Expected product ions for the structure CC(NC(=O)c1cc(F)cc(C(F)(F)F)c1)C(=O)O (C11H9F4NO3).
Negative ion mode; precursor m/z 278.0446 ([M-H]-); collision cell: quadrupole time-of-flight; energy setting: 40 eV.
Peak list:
peaks = {
    163.0177: 999,
    143.0111: 480,
    92.9950: 73,
    145.0268: 25,
    125.0214: 20
}
Ion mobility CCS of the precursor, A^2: 169.3
